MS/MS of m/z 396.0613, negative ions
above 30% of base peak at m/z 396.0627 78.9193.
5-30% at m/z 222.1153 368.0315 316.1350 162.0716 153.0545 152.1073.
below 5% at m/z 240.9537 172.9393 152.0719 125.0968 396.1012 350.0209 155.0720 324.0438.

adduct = [M-H]-
formula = C18H21BrFNO3
diagnostic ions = 78.9193 = bromide
smiles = O=C(O)C1CCC(C(=O)N2CCCC2c2cc(F)cc(Br)c2)CC1
instrument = Bruker timsTOF Pro 2
collision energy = 40 eV
ccs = 185.1
